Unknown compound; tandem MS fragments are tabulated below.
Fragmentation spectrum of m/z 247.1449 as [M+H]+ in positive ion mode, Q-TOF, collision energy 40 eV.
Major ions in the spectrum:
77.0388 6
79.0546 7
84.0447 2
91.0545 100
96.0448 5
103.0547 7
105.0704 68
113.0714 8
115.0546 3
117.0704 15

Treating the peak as [M+H]+ leaves a neutral of 247.1449 - 1.0073 = 246.1376 Da.
Neutral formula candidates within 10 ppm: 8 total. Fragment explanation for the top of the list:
C7H18N8S +0.4 ppm, 51%
C14H18N2O2 +3.2 ppm, 100%
C7H15FN8O +9.5 ppm, 100%
Parsimony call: C14H18N2O2 (+3.2 ppm, RDBE 7) beats C7H15FN8O, which covers the fragments equally but needs more heteroatom kinds.
Observed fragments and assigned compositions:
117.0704 C9H9+, loss of C5H10N2O2
113.0714 C5H9N2O+, loss of C9H10O
105.0704 C8H9+, loss of C6H10N2O2
103.0547 C8H7+, loss of C6H12N2O2
91.0545 C7H7+, loss of C7H12N2O2; benzyl/tropylium
Cleavage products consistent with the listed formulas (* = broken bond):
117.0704 *CCC(*)c1ccccc1
113.0714 *NCc1cc(C)on1
105.0704 *CC(*)c1ccccc1
103.0547 *CC(*)c1ccccc1
Solution: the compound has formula C14H18N2O2 and SMILES Cc1cc(CNC(CCO)c2ccccc2)no1.
